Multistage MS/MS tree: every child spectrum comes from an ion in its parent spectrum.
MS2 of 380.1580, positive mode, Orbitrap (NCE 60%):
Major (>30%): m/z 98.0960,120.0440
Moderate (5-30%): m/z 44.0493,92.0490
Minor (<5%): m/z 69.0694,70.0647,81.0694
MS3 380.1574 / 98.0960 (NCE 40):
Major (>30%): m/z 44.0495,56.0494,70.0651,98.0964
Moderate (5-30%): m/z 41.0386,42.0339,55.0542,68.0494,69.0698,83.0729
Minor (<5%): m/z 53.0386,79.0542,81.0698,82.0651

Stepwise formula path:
C19H21F3N3O2+, minus C13H9F3N2O2 gives C6H12N+
Adduct: [M+H]+
Formula: C19H20F3N3O2
Smiles: O=C(Cc1cccnc1)N1CCCC(COc2ncccc2C(F)(F)F)C1
